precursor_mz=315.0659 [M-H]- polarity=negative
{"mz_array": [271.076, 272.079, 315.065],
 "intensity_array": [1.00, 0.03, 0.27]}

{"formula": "C12H16N2O6S", "fragments": "271.076 C11H15N2O4S-", "groups": "carboxylic acid; sulfonamide; pyridine; morpholine", "smiles": "CCOc1ccc(S(=O)(=O)N2CCOC(C(=O)O)C2)cn1", "name": "4-[(6-ethoxypyridin-3-yl)sulfonyl]morpholine-2-carboxylic acid", "instrument": "Bruker timsTOF Pro 2", "collision_energy": "20 eV", "ccs": "168.9"}
